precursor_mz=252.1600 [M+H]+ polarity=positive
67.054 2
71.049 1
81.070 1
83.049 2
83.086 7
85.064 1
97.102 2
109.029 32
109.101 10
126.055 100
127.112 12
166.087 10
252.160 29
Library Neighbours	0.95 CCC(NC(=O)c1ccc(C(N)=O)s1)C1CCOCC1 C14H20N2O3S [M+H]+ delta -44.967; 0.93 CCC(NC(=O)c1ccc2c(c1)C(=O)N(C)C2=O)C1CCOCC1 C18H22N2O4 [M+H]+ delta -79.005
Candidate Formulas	C7H21N7OS (-0.4 ppm), C14H21NO3 (+2.3 ppm), C12H23F2NS (+3.2 ppm), C9H22ClN5O (+5.7 ppm); 8 CHNOPSFCl formulas within 10 ppm
Formula	C14H21NO3
Fragments	166.087 C9H12NO2+; 127.112 C8H15O+; 126.055 C6H8NO2+; 109.101 C8H13+; 109.029 C6H5O2+
Smiles	CCC(NC(=O)c1ccc(C)o1)C1CCOCC1
Name	5-methyl-N-[1-(oxan-4-yl)propyl]furan-2-carboxamide
Instrument	Bruker timsTOF Pro 2
Collision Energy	20 eV
Ccs	156.1
